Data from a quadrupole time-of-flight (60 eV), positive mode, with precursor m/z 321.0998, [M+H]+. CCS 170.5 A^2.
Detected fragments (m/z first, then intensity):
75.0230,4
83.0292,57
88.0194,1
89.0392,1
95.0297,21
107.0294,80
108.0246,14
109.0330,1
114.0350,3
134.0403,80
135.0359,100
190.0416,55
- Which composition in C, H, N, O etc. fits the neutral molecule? C14H13FN4O4
- In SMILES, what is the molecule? O=C(O)C1CN(C(=O)c2cnn(-c3ccc(F)cc3)n2)CCO1
- Name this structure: 4-[2-(4-fluorophenyl)-2H-1,2,3-triazole-4-carbonyl]morpholine-2-carboxylic acid
